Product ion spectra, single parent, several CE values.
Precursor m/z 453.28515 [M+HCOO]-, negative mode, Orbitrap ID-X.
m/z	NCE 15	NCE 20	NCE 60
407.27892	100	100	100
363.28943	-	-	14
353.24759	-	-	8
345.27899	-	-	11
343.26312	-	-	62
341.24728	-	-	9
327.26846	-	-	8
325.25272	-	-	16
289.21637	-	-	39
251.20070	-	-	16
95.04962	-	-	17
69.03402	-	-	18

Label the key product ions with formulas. 407.27892 C24H39O5-; 363.28943 C23H39O3-; 345.27899 C23H37O2-; 343.26312 C23H35O2-; 325.25272 C23H33O-; 289.21637 C19H29O2-; 251.20070 C16H27O2-; 95.04962 C6H7O-. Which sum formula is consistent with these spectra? C24H40O5. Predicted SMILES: CC(CCC(=O)O)C1CCC2C3C(O)CC4CC(O)CCC4(C)C3CC(O)C12C. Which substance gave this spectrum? cholic acid. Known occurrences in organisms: Homo sapiens, Caenorhabditis elegans.
